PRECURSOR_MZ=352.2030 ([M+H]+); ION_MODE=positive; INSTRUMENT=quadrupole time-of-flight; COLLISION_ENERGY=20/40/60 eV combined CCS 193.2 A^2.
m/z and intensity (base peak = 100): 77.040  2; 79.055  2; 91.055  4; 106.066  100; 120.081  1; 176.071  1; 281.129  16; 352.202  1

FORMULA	C21H25N3O2
SMILES	O=C(Cc1ccccc1)NCC(=O)Nc1ccc(CN2CCCC2)cc1
